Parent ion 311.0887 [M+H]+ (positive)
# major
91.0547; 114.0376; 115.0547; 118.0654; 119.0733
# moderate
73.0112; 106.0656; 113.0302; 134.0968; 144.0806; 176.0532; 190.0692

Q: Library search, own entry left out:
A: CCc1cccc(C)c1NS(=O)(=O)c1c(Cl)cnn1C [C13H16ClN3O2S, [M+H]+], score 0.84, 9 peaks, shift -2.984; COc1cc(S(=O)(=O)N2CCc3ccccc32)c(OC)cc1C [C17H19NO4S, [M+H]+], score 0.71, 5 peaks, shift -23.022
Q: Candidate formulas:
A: C14H10N6O3 (0.0 ppm), C14H18N2O2S2 (+1.5 ppm), C12H20FO4PS (+3.3 ppm), C10H18N2O7S (-6.6 ppm); 65 CHNOPSFCl formulas within 10 ppm
Q: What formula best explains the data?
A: C14H18N2O2S2
Q: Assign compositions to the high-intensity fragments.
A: 119.0733 C8H9N+, 118.0654 C8H8N+, 115.0547 C9H7+, 114.0376 C5H8NS+, 91.0547 C7H7+
Q: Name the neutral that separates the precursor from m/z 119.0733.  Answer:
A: C6H10NO2S2
Q: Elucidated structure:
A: N(c1c(C)cccc1CC)S(=O)(=O)c1sc(C)nc1C
Q: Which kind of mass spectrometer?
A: Bruker timsTOF Pro 2
Q: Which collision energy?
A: 60 eV
Q: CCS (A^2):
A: 169.0
